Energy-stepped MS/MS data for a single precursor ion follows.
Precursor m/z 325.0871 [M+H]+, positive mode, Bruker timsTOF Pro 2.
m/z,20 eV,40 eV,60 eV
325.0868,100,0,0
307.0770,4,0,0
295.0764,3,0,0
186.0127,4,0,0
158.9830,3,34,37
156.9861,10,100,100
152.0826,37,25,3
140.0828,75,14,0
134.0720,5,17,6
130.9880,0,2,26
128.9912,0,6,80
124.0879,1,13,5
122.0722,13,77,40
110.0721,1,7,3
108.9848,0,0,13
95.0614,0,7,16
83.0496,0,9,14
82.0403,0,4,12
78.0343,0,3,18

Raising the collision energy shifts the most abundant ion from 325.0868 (C14H15ClFN4O2+) to 156.9861 (C7H3ClFO+).
{"formula": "C14H14ClFN4O2", "smiles": "O=C(NCC1CCOC1c1ncn[nH]1)c1cccc(Cl)c1F"}
